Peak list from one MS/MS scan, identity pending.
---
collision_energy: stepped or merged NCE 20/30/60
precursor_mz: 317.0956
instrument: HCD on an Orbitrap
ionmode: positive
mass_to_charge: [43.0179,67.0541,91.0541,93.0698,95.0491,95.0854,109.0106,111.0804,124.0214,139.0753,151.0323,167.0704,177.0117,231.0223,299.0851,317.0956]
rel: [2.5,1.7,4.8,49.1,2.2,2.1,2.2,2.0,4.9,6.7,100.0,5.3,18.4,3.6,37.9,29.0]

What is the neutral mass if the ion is [M+H]+? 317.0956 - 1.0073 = 316.0883 Da.
At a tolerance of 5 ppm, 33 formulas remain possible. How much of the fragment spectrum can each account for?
C16H16N2O3S +0.5 ppm, 100%
C9H16N8OS2 -1.7 ppm, 95%
C15H18ClFO4 +1.8 ppm, 97%
C14H18FO5P +2.3 ppm, 90%
C16H16N2O3S (+0.5 ppm, RDBE 10) gives the best fit to the product ions.
Diagnostic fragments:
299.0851 C16H15N2O2S+, loss of water (H2O)
231.0223 C11H7N2O2S+, loss of C5H10O
177.0117 C8H5N2OS+, loss of C8H12O2
167.0704 C9H11O3+, loss of C7H6N2S
151.0323 C7H7N2S+, loss of C9H10O3
139.0753 C8H11O2+, loss of C8H6N2OS
93.0698 C7H9+, loss of C9H8N2O3S
91.0541 C7H7+, loss of C9H10N2O3S
For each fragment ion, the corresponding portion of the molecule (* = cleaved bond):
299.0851 *C(=O)C1CC=C(C)CC1C(=O)Nc1nc2ccccc2s1
177.0117 *C(=O)Nc1nc2ccccc2s1
167.0704 *C(=O)C1CC(C)=CCC1C(=O)O
151.0323 *Nc1nc2ccccc2s1
Candidate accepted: CC1=CCC(C(=O)O)C(C(=O)Nc2nc3ccccc3s2)C1, C16H16N2O3S.
